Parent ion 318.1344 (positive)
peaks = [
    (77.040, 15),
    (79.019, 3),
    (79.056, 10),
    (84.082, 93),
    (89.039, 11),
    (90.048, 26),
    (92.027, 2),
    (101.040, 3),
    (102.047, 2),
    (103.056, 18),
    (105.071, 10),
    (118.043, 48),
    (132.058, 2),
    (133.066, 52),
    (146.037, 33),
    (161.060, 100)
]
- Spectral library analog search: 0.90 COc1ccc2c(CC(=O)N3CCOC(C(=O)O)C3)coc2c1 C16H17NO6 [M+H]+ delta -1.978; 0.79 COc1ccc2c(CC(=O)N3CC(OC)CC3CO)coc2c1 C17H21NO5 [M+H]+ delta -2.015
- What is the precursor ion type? [M+H]+
- Neutral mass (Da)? 317.1263
- Formulas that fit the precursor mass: C17H19NO5 (+2.5 ppm), C9H23N3O7S (+4.6 ppm), C9H22Cl2FN7 (-8.4 ppm); 41 CHNOPSFCl formulas within 10 ppm
- What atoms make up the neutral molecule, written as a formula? C17H19NO5
- Resolved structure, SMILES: COc1ccc2c(CC(=O)N3CCCCC3C(=O)O)coc2c1
- What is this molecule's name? (2R)-1-[2-(6-methoxy-1-benzofuran-3-yl)acetyl]piperidine-2-carboxylic acid
- Instrument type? Bruker timsTOF Pro 2
- Energy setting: 60 eV
- CCS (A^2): 245.1
